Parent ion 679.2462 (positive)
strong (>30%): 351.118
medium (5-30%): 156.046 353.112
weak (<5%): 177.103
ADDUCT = [2M+Na]+
FORMULA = C15H24N2O2S2
GROUPS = alcohol, urea, thioether, thiophene
SMILES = CC(C)CC(NC(=O)NCC1(O)CCSC1)c1cccs1
INSTRUMENT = Bruker timsTOF Pro 2
COLLISION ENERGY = 60 eV
CCS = 259.9
